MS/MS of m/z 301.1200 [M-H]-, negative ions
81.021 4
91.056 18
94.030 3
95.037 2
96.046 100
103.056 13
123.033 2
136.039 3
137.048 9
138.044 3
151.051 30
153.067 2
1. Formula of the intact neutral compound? C16H18N2O4
2. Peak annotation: 151.051 C7H7N2O2-, 137.048 C7H7NO2-, 103.056 C8H7-, 96.046 C5H6NO-, 91.056 C7H7-
3. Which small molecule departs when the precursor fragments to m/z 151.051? C9H10O2
4. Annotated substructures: carboxylic acid; amide; benzene ring
5. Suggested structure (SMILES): C(=O)(c1c(C)noc1C)N(C)C(Cc1ccccc1)C(=O)O
6. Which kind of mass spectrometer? Bruker timsTOF Pro 2
7. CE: 40 eV
8. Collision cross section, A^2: 168.3
